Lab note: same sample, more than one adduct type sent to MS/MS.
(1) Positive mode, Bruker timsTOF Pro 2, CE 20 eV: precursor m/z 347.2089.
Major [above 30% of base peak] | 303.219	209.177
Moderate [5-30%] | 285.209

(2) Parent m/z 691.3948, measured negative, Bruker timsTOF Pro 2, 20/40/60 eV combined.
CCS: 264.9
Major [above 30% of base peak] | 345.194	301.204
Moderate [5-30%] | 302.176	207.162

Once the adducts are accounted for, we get 346.2016 from 347.2089 as [M+H]+; 346.2010 from 691.3948 as [2M-H]-.
1. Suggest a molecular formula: C18H26N4O3
2. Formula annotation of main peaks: from the [M+H]+ precursor, 303.219 C17H27N4O+; 285.209 C17H25N4+; 209.177 C11H21N4+
3. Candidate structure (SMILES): CC(C)c1nc(CC2CCN(C(=O)C3(C(=O)O)CC=CC3)CC2)n[nH]1
